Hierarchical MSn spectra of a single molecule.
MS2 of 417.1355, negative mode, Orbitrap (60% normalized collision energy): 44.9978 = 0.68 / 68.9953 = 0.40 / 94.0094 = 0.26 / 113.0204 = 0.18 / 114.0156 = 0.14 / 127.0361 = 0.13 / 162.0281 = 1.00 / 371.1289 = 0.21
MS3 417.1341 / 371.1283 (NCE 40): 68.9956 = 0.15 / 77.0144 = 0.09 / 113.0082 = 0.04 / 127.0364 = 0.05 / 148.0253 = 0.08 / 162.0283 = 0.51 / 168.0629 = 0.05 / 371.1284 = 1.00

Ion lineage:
C18H18F5N4O2-, minus CH2O2 gives C17H16F5N4-
Question: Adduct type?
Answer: [M+HCOO]-
Question: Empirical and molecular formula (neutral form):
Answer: C17H17F5N4
Question: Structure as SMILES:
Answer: Fc1ccc(CN2CCC(Nc3ccc(C(F)(F)F)nn3)CC2)cc1F
